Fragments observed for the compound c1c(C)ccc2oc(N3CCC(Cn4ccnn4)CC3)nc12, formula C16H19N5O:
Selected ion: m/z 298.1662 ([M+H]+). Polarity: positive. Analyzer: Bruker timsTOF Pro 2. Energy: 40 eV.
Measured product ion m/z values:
161.071 100.0 (C9H9N2O+)
175.087 56.7 (C10H11N2O+)
134.060 22.3 (C8H8NO+)
229.134 15.9 (C14H17N2O+)
149.072 13.8 (C8H9N2O+)
187.087 13.3 (C11H11N2O+)
201.102 13.1 (C12H13N2O+)
91.055 11.5
107.050 11.1
79.054 10.7 (C6H7+)
147.064 10.2
